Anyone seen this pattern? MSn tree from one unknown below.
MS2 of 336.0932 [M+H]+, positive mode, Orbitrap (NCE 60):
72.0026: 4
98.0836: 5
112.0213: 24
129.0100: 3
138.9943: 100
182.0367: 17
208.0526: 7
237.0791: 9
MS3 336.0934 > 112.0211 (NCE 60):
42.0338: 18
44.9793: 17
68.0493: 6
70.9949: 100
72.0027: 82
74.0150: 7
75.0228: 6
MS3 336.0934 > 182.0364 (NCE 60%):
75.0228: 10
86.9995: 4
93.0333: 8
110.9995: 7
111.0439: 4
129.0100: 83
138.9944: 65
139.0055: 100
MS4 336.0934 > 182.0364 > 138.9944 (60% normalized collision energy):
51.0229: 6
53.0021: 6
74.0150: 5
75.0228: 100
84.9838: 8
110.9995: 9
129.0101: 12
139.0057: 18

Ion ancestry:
C16H19ClN3OS+ -(C11H13ClN2O)-> C5H6NS+
C16H19ClN3OS+ -(C7H10N2S)-> C9H9ClNO+ -(C2H5N)-> C7H4ClO+
Q: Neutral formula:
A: C16H18ClN3OS
Q: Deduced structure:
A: Cc1csc(CN2CCN(C(=O)c3cccc(Cl)c3)CC2)n1
